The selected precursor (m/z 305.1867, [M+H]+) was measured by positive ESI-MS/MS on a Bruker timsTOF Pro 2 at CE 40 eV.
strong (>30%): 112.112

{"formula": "C17H24N2O3", "precursor_ion": "C17H25N2O3+", "fragments": "112.112 C7H14N+", "groups": "ester; amide; methoxy; tertiary amine; benzene ring", "smiles": "COC(=O)c1ccc(C)c(NC(=O)CN2CCCCCC2)c1", "name": "methyl 3-[2-(azepan-1-yl)acetamido]-4-methylbenzoate"}
